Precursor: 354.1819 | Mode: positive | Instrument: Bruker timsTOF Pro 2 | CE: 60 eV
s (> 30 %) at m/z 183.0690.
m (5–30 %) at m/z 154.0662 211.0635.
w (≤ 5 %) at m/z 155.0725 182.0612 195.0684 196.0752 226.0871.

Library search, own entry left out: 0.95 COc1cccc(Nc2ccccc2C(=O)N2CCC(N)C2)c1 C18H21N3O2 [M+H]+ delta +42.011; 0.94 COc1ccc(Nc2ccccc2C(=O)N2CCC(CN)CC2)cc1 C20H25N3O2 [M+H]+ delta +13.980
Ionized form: [M+H]+
What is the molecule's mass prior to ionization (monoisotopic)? 353.1739
What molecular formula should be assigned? C20H23N3O3
Q: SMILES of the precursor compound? COc1ccc(Nc2ccccc2C(=O)N2CCNC(=O)CC2C)cc1
